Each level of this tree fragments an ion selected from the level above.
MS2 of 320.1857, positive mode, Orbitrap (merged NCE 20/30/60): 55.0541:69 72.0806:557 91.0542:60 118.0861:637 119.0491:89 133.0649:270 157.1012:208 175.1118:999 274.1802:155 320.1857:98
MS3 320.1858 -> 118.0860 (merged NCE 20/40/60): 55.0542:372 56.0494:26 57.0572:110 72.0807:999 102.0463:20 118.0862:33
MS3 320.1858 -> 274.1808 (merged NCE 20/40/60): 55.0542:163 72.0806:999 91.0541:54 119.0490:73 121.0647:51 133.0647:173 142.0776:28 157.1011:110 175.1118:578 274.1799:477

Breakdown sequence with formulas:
C18H26NO4+ -(C13H14O2)-> C5H12NO2+
C18H26NO4+ -(CH2O2)-> C17H24NO2+
Q: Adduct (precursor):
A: [M+H]+
Q: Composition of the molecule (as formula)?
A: C18H25NO4
Q: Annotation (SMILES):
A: CC(C)C(NC(=O)Cc1ccc2c(c1)CCC(C)(C)O2)C(=O)O
